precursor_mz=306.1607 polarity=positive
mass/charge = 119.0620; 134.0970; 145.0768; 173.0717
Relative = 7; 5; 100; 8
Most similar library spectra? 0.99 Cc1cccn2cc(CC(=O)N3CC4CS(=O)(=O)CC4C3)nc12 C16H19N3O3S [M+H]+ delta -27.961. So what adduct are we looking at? [M+H]+. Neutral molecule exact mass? 305.1528. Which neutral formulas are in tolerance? C19H19N3O (+2.0 ppm), C13H21F2N3O3 (-5.5 ppm), C14H19F4N3 (+6.3 ppm), C12H16FN9 (+7.1 ppm), C12H24N3O4P (+9.8 ppm); 23 CHNOPSFCl formulas within 10 ppm. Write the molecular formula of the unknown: C19H19N3O. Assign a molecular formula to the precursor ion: C19H20N3O+. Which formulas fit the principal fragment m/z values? 173.0717 C10H9N2O+, 145.0768 C9H9N2+, 134.0970 C9H12N+, 119.0620 C7H7N2+. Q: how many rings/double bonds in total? 12. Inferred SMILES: c1c(C)ccc2c1N(C(=O)Cc1cn3cccc(C)c3n1)CC2. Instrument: Bruker timsTOF Pro 2. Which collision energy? 40 eV. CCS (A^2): 177.1.
